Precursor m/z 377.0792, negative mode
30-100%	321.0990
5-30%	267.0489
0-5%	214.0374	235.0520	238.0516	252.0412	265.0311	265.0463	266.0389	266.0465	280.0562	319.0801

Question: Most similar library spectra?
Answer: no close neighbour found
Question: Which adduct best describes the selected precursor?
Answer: [M+Cl]-
Question: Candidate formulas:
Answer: C15H14F4N4O (-1.7 ppm), C12H23FN2O4S2 (+4.3 ppm), C12H23O9P (+5.3 ppm), C10H23N4O5PS (-8.4 ppm); 82 CHNOPSFCl formulas within 10 ppm
Question: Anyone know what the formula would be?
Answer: C15H14F4N4O
Question: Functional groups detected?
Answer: amide, benzene ring, piperidine, trifluoromethyl, aryl fluoride
Question: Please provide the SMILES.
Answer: Fc1ccc(C(F)(F)F)cc1C(=O)N1CCCCC1c1nc[nH]n1
Question: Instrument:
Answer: Bruker timsTOF Pro 2
Question: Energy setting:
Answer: 20/40/60 eV combined
Question: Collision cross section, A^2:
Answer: 258.2
